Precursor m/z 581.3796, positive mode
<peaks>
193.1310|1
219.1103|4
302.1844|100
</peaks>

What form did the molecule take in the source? [2M+Na]+
Neutral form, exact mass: 279.1947
Anyone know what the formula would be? C15H25N3O2
Number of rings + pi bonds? 5
Substructures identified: amide, urea, piperidine
Any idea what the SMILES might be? CC1CCCCN1C(=O)CCNC(=O)NC1CC=CC1
Compound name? 3-(cyclopent-3-en-1-yl)-1-[3-(2-methylpiperidin-1-yl)-3-oxopropyl]urea
Instrument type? Bruker timsTOF Pro 2
Energy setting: stepped 20/40/60 eV
Collision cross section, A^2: 246.6
